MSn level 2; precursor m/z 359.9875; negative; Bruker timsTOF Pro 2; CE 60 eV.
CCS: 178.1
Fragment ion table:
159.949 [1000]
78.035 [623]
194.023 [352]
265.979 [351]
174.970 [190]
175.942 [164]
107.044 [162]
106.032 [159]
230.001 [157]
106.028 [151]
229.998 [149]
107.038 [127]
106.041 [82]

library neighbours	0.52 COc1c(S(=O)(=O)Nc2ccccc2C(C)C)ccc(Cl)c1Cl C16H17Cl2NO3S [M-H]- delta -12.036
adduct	[M-H]-
candidate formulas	C14H13Cl2NO4S (+1.5 ppm), C11H14Cl2FNO5S (-1.7 ppm), C13H8ClN7S2 (-6.5 ppm); 133 CHNOPSFCl formulas within 10 ppm
formula	C14H13Cl2NO4S
fragments	107.038 C6H5NO-; 106.028 C6H4NO-; 78.035 C5H4N-
smiles	COc1ccc(NS(=O)(=O)c2cc(Cl)c(OC)cc2Cl)cc1
